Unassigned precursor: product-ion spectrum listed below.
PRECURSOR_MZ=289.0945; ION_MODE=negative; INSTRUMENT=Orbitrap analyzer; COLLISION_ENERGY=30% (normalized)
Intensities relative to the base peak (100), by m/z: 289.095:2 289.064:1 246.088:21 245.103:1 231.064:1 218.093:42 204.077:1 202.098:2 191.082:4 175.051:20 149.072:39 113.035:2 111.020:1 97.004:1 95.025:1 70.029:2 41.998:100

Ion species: [M-H]-. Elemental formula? C13H14N4O4. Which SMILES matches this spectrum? c1(NC(C)=O)ccc(NC(=O)CN2CC(=O)NC2=O)cc1.
